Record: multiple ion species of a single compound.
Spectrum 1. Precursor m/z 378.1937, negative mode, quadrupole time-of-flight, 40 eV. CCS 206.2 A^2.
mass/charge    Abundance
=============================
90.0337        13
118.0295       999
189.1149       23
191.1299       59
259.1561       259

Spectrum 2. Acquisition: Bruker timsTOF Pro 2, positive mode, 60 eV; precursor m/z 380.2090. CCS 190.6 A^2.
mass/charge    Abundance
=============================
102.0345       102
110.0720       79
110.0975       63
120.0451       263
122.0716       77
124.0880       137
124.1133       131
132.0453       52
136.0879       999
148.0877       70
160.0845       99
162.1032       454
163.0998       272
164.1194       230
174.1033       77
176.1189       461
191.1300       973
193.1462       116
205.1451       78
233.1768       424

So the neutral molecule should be 379.2010 from 378.1937 as [M-H]-; 379.2017 from 380.2090 as [M+H]+.
FORMULA: C21H25N5O2
FRAGMENTS: from the [M-H]- precursor, 259.1561 C14H19N4O-, 191.1299 C10H15N4-, 118.0295 C7H4NO-
SMILES: C1(c2nc(C3CCCN(C(=O)C(C)(C)Oc4ccc(C#N)cc4)C3)n[nH]2)CC1
